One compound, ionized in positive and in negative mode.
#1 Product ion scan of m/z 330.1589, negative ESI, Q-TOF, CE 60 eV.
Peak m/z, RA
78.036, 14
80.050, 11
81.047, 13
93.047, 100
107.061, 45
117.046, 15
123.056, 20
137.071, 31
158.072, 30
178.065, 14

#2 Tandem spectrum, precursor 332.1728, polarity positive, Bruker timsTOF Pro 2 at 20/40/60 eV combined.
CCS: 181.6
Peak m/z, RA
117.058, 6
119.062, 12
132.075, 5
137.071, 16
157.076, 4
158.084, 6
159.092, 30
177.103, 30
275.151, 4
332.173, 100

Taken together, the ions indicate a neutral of 331.1662 from 330.1589 as [M-H]-; 331.1655 from 332.1728 as [M+H]+.
Formula: C16H21N5O3
Fragments: from the [M-H]- precursor, 117.046 C7H5N2-; 93.047 C5H5N2-; 81.047 C4H5N2-; 80.050 C5H6N-; 78.036 C5H4N-
Smiles: Cn1c(N2CCC(Nc3ccnc(CO)c3)C2)cc(=O)n(C)c1=O
